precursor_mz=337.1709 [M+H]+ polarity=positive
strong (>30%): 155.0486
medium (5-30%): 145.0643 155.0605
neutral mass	336.1638
candidate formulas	C21H21FN2O (-0.5 ppm), C11H19F3N8O (+0.7 ppm), C13H23ClF2N6 (-1.4 ppm), C16H30ClO3P (+4.5 ppm); 22 CHNOPSFCl formulas within 5 ppm
formula	C21H21FN2O
groups	amide; tertiary amine; benzene ring; aryl fluoride
smiles	c12ccccc1ccc(C(=O)NCC(c1ccc(F)cc1)N(C)C)c2
instrument	Orbitrap ID-X
collision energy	60% (normalized)
